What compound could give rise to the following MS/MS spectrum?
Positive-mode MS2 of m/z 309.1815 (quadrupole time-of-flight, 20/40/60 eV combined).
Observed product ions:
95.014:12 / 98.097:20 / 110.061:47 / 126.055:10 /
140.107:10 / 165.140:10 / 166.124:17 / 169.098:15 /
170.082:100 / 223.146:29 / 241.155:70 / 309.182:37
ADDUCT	[M+H]+
FORMULA	C16H24N2O4
SMILES	COC(=O)C1CC1C(=O)N1CCN(C(=O)C2CC2)CC1(C)C
